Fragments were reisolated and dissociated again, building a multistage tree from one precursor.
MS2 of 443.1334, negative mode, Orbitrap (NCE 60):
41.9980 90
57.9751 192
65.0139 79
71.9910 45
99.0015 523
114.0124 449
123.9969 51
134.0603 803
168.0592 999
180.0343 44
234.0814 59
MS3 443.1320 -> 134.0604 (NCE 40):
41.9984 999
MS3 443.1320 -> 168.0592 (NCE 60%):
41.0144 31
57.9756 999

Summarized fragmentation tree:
C20H23N6O2S2- -(C12H15N5OS2)-> C8H8NO-
C20H23N6O2S2- -(C13H13N3O2S)-> C7H10N3S-
State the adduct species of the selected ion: [M-H]-. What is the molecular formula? C20H24N6O2S2. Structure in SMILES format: C(NC(=O)c1cccc(C)c1)(c1nnc(SCC(=O)Nc2nccs2)n1C)C(C)C.
